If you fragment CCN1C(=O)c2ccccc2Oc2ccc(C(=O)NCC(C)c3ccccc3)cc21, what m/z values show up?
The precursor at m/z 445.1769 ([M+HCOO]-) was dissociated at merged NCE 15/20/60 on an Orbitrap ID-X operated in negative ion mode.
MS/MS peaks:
mz,intensity,formula
44.9977,100,
209.0480,6,C13H7NO2-
210.0558,2,C13H8NO2-
212.0718,3,C13H10NO2-
238.0874,15,C15H12NO2-
256.0983,5,
399.1713,43,C25H23N2O3-
